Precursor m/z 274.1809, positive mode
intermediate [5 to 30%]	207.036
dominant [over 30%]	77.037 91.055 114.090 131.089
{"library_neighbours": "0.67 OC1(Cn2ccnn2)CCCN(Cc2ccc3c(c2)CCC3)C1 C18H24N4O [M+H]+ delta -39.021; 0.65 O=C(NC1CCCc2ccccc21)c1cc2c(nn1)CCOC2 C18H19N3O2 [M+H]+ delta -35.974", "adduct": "[M+H]+", "candidate_formulas": "C10H23N7S (+0.2 ppm), C14H24FNO3 (-1.5 ppm), C17H23NO2 (+2.7 ppm), C12H23F4NO (+7.5 ppm), C10H20FN7O (+8.4 ppm); 8 CHNOPSFCl formulas within 10 ppm", "formula": "C17H23NO2", "fragments": "114.090 C6H12NO+; 91.055 C7H7+; 77.037 C6H5+", "diagnostic_ions": "77.037 = phenyl", "smiles": "CC1(C)CC1C(=O)NC1(c2ccccc2)CCOCC1", "instrument": "Bruker timsTOF Pro 2", "collision_energy": "stepped 20/60 eV", "ccs": "236.7"}
